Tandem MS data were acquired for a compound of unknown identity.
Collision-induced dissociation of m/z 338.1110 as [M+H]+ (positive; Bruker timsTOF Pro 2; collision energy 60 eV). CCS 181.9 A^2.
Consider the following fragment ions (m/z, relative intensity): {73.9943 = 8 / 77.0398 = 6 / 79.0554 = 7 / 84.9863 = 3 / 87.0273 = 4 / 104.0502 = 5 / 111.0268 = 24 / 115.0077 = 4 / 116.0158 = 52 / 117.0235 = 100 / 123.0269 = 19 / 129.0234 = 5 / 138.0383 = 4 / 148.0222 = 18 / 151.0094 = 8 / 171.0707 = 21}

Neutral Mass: 337.1031
Precursor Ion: C14H20N5OS2+
Fragments: 171.0707 C6H11N4S+; 117.0235 C2H5N4S+; 111.0268 C6H7S+
Formula: C14H19N5OS2
Rdbe: 8
Groups: amide, aniline nitrogen, thioether, thiophene
Smiles: CC(C)C(Sc1nnc(N)[nH]1)C(=O)N1CCc2sccc2C1
